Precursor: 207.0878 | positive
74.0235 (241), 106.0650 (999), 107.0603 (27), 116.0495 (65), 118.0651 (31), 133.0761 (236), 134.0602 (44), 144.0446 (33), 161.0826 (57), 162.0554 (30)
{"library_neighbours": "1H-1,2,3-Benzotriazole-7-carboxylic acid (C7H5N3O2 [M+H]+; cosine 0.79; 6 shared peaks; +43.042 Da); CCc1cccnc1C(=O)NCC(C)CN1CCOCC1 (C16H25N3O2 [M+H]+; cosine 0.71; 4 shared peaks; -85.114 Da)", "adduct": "[M+H]+", "neutral_mass": "206.0804", "formula": "C9H10N4O2", "fragments": "161.0826 C8H9N4+, 116.0495 C8H6N+, 74.0235 C2H4NO2+", "name": "4-Azido-L-phenylalanine", "smiles": "[N-]=[N+]=Nc1ccc(CC(N)C(=O)O)cc1", "instrument": "Orbitrap ID-X", "collision_energy": "20% (normalized)"}
